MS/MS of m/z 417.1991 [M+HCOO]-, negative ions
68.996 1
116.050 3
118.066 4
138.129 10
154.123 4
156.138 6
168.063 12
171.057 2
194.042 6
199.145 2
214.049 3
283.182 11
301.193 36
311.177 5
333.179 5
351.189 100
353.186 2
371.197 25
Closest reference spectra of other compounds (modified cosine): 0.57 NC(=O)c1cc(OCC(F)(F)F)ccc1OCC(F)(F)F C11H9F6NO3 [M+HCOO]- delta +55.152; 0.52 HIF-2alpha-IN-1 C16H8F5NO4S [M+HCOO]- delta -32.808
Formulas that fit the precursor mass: C18H33N2O2PS (+2.3 ppm), C19H27F3N2O2 (-4.2 ppm), C12H30ClFN8S (+6.0 ppm), C10H26F2N10OS (+7.8 ppm); 54 CHNOPSFCl formulas within 10 ppm
What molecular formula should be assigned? C19H27F3N2O2
Fragment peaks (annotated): 371.197 C19H26F3N2O2-; 351.189 C19H25F2N2O2-; 301.193 C18H25N2O2-; 283.182 C18H23N2O-; 168.063 C9H8F2N-
NEUTRAL_LOSSES: CH2O2 (formic acid from the adduct) to 371.197
Substructure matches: alcohol, urea, benzene ring, piperidine, trifluoromethyl
Tentative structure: c1ccccc1CC(NC(=O)N1CCC(C(C)(C)C)C(O)C1)C(F)(F)F
MS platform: Bruker timsTOF Pro 2
Which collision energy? 40 eV
CCS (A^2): 189.5
